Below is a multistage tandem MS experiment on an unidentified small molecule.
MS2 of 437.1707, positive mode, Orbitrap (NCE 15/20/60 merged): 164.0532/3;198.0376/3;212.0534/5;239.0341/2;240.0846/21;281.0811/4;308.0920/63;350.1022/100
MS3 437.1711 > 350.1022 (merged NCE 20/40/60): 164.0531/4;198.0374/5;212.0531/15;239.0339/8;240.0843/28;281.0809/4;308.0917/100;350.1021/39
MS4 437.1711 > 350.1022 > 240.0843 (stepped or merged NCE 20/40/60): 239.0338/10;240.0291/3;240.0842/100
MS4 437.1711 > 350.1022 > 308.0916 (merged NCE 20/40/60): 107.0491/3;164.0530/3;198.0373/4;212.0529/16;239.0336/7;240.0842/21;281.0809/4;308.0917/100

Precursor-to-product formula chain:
C22H27F2N2O3S+ -(C4H9NO)-> C18H18F2NO2S+ -(C2H2O)-> C16H16F2NOS+
Adduct	[M+H]+
Formula	C22H26F2N2O3S
Smiles	s1c2c(c(C(c3ccc(OC(F)F)cc3)N3CCOCC3)c1NC(C)=O)CCCC2
